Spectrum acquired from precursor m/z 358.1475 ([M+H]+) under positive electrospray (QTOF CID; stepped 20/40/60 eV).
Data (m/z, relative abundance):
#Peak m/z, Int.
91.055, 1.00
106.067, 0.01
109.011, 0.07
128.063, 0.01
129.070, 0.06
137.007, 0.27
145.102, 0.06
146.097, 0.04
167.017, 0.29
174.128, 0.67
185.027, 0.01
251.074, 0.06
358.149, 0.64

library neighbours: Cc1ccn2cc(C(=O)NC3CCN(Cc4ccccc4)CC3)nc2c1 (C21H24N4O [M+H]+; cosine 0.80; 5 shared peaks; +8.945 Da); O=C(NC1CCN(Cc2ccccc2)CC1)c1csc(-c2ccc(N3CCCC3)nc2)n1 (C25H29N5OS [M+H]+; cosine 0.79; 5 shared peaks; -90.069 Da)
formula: C20H23NO3S
fragments: 174.128 C12H16N+; 167.017 C8H7O2S+; 91.055 C7H7+
diagnostic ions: 91.055 = benzyl/tropylium
rdbe: 10
name: N-benzyl-N-{[1-(hydroxymethyl)cyclopropyl]methyl}-4H,6H,7H-thieno[3,2-c]pyran-2-carboxamide
smiles: c1cccc(CN(CC2(CO)CC2)C(=O)c2cc3c(s2)CCOC3)c1
